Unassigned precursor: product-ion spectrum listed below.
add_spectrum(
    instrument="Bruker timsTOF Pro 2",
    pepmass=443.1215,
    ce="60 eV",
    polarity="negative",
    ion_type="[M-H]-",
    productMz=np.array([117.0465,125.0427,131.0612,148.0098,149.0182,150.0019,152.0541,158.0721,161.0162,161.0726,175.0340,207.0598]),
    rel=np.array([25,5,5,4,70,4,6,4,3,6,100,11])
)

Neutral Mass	444.1290
Precursor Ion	C21H23N4O3S2-
Fragments	175.0340 C9H7N2S-; 149.0182 C7H5N2S-; 117.0465 C7H5N2-
Formula	C21H24N4O3S2
Rdbe	12
Groups	amide, methoxy, thioether, benzene ring, thiophene, imidazole
Smiles	COCCn1c(SCC(=O)Nc2sc3c(c2C(N)=O)CCCC3)nc2ccccc21
